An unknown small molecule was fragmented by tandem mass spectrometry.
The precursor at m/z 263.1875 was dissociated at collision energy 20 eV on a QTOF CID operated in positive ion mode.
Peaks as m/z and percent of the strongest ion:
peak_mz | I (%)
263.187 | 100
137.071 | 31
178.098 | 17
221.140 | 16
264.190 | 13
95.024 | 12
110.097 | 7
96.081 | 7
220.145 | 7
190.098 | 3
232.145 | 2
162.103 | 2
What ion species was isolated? [M+H]+
Give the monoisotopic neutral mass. 262.1794
Calculated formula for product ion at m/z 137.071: C7H9N2O+
From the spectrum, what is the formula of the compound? C14H22N4O
Sum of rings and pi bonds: 6
List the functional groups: amide; tertiary amine; pyrrolidine; pyrazole
Proposed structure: CC(C)n1nccc1C(=O)N1CCC2(CN(C)C2)C1
